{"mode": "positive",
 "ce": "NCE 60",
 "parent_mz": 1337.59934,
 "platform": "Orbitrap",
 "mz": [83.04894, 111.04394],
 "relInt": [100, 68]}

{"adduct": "[M+H]+", "neutral_mass": "1336.5936", "formula": "C62H96O31", "fragments": "83.04894 C5H7O+", "rdbe": "15", "class": "Prenol lipids / Terpene glycosides", "np_class": "Terpenoids > Triterpenoids", "groups": "carboxylic acid, ester, alcohol, glycoside", "name": "Herniariasaponin 3", "smiles": "CC1(C)CCC2(C(=O)OC3OC(C)C(OC(C)=O)C(OC4OC(CO)C(O)C(O)C4O)C3OC3OC(C)C(O)C(OC4OC(CO)C(O)C(O)C4O)C3O)CCC3(C)C(=CCC4C5(C)CC(O)C(OC6OC(C(=O)O)C(O)C(O)C6O)C(C)(C(=O)O)C5CCC43C)C2C1"}
